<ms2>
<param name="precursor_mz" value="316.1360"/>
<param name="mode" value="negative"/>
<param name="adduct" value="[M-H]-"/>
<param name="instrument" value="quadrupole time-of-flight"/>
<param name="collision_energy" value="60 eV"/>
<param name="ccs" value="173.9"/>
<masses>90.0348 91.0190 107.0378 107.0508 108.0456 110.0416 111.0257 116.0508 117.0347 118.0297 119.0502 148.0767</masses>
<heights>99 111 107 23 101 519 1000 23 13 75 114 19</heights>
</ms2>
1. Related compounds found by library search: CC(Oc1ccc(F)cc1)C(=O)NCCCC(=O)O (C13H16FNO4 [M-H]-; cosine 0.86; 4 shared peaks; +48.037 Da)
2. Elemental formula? C18H20FNO3
3. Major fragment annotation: 119.0502 C8H7O-; 111.0257 C6H4FO-; 91.0190 C6H3O-
4. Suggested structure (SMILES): CCC(Oc1ccccc1F)C(=O)NCCc1ccccc1O
